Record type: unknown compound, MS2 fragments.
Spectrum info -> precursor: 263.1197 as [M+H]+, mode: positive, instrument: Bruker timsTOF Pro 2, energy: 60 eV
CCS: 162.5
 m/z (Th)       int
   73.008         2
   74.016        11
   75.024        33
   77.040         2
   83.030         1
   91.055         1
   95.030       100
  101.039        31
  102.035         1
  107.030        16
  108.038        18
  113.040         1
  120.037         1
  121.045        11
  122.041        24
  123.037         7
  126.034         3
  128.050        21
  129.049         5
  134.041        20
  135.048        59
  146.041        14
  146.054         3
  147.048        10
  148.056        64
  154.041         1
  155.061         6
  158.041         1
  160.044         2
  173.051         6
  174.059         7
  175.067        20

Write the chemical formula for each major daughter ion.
175.067 C10H8FN2+; 128.050 C9H6N+; 95.030 C6H4F+
Looking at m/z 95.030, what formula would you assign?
C6H4F+
Which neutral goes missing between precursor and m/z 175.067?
C4H8O2
What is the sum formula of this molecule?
C14H15FN2O2
Anyone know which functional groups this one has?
ester; benzene ring; pyrazole; aryl fluoride
Molecular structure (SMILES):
CCCOC(=O)Cc1ccn(-c2ccc(F)cc2)n1
Identify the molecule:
propyl 2-[1-(4-fluorophenyl)-1H-pyrazol-3-yl]acetate
